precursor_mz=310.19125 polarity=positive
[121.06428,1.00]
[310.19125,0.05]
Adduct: [M+H]+
Neutral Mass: 309.1841
Candidate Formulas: C19H23N3O (-0.4 ppm), C9H21F2N9O (+0.8 ppm), C11H27N5O3S (+1.7 ppm), C16H24FN3O2 (-4.1 ppm), C12H20FN9 (+4.5 ppm); 7 CHNOPSFCl formulas within 5 ppm
Formula: C19H23N3O
Precursor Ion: C19H24N3O+
Smiles: C1CCCC(NC(=O)Nc2ccc(Nc3ccccc3)cc2)C1
Instrument: Orbitrap ID-X
Collision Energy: NCE 30
